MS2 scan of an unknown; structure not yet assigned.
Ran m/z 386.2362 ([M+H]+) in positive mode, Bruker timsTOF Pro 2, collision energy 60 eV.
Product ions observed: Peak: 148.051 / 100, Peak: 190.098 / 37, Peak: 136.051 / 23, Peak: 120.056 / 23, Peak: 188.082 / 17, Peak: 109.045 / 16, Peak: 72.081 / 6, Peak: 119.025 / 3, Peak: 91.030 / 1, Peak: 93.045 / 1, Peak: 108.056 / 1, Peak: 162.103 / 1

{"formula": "C21H28FN5O", "name": "3-[2-(dimethylamino)ethyl]-3-[(4-fluorophenyl)methyl]-1-[2-(pyrrolidin-1-yl)pyridin-3-yl]urea", "smiles": "CN(C)CCN(Cc1ccc(F)cc1)C(=O)Nc1cccnc1N1CCCC1"}
